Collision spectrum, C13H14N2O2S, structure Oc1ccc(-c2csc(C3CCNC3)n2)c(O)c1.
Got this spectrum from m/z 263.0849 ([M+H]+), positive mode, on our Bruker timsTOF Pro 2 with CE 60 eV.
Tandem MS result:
**Dominant (above 30% of base peak)** 134.0374,97.0114,123.0450,137.0068,121.0117 [C7H5S+]
**Intermediate (5-30%)** 105.0344,77.0391 [C6H5+],165.0011,166.0090,95.0503 [C6H7O+],78.0468,85.0107
Ion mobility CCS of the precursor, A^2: 159.1
